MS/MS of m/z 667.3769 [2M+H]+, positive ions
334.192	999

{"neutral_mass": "333.1841", "formula": "C21H23N3O", "groups": "amide; benzene ring; pyridine; pyrrolidine", "smiles": "CC1(C)C(c2ccccc2)CCN1C(=O)Cc1c[nH]c2ncccc12", "instrument": "Bruker timsTOF Pro 2", "collision_energy": "20/40/60 eV combined", "ccs": "273.7"}
